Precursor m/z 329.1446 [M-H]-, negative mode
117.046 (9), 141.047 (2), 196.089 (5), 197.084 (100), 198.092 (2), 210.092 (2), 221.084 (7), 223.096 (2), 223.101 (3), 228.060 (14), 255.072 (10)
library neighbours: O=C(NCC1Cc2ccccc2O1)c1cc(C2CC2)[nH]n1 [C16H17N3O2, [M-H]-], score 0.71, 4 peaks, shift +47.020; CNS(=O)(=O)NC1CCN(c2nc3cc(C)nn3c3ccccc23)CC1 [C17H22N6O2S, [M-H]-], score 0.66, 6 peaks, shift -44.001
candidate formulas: C12H25F2N2O4P (-0.4 ppm), C17H22N4OS (+1.3 ppm), C11H24F2N4O3S (-5.6 ppm), C9H18F4N8O (-6.3 ppm), C14H26N4OS2 (-8.9 ppm); 46 CHNOPSFCl formulas within 10 ppm
formula: C17H22N4OS
precursor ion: C17H21N4OS-
fragments: 255.072 C13H11N4S-; 197.084 C11H9N4-; 196.089 C12H10N3-
groups: benzene ring, pyrazole, pyrimidine
smiles: Cc1cc2nc(NCCS(=O)C(C)(C)C)c3ccccc3n2n1
instrument: Bruker timsTOF Pro 2
collision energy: 40 eV
ccs: 182.9
